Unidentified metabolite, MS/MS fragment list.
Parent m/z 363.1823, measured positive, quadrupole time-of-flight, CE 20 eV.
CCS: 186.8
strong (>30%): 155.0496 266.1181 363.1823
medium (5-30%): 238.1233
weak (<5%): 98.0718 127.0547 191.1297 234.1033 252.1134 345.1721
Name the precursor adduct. [M+H]+. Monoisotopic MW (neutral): 362.1743. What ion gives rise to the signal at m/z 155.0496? C11H7O+. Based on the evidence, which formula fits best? C21H22N4O2. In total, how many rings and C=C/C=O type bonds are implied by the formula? 13. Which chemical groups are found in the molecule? amide, benzene ring, piperidine, pyrazole. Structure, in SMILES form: Cn1ccc(NC(=O)C2CCCN(C(=O)c3cccc4ccccc34)C2)n1.
